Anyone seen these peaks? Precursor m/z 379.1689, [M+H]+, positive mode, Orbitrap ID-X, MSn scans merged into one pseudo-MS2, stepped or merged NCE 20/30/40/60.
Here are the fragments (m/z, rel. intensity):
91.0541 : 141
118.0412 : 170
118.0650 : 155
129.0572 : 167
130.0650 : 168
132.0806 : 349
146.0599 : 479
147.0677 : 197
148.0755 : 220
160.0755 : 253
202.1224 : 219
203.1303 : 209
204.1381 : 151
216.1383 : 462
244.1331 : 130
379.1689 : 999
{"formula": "C19H26N2O4S", "rdbe": "8", "smiles": "CC(C)CCn1ccc2c(OCC(=O)NC3CCS(=O)(=O)C3)cccc21", "name": "EiM08-38392"}
